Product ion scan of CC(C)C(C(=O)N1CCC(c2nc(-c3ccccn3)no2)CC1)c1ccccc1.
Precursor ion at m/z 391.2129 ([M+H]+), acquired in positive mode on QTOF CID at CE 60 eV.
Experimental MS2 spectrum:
231.124 2% C12H15N4O+, 120.056 12% C6H6N3+, 112.076 4% C6H10NO+, 105.071 8%, 91.055 100% C7H7+, 84.081 6% C5H10N+, 82.065 2% C5H8N+, 78.034 2% C5H4N+
